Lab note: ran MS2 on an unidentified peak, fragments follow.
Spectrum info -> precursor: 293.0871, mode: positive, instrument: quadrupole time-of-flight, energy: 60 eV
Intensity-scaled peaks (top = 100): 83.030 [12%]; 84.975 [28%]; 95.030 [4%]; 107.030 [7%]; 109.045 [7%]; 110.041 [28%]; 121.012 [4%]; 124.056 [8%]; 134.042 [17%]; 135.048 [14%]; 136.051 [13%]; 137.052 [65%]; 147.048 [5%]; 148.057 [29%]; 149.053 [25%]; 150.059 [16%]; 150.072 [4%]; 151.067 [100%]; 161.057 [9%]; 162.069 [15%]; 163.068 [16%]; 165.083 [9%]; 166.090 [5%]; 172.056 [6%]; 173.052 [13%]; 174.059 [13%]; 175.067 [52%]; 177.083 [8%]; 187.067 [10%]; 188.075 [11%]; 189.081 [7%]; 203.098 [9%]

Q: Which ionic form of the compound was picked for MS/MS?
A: [M+H]+
Q: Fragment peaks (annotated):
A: 175.067 C10H8FN2+; 151.067 C8H8FN2+; 148.057 C9H7FN+; 137.052 C7H6FN2+; 110.041 C6H5FN+
Q: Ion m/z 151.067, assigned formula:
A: C8H8FN2+
Q: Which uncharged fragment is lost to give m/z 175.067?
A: C3H6N2OS
Q: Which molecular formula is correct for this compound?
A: C13H13FN4OS
Q: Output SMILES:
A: CN1CCCN(C(=O)c2csnn2)c2cc(F)ccc21
